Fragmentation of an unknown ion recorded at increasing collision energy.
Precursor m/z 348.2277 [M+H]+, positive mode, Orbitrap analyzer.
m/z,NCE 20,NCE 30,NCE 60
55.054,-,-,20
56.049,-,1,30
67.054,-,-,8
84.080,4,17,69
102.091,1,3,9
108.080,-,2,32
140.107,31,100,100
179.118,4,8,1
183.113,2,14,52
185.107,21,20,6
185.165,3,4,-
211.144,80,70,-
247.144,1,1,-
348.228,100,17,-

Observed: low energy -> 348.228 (C19H30N3O3+) base peak; high energy -> 140.107 (C8H14NO+) base peak.
- Give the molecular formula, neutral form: C19H29N3O3
- Tentative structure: CCOc1ccccc1NC(=O)N1CCC(N2CCC(OC)C2)CC1
